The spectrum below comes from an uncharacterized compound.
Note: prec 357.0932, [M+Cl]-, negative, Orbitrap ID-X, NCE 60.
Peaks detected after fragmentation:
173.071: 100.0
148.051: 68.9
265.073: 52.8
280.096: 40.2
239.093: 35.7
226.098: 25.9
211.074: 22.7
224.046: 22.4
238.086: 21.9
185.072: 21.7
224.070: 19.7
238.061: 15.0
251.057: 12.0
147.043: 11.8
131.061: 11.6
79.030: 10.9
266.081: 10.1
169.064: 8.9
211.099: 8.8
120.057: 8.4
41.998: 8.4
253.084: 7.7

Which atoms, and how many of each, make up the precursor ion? C15H16ClF2N4O2-
Anyone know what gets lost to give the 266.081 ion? CH6ClF2
Candidate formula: C15H16F2N4O2
Unsaturation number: 9
Best-matching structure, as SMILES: CC(=O)Nc1cc(C(=O)Nc2cnn(C)c2C(F)F)ccc1C
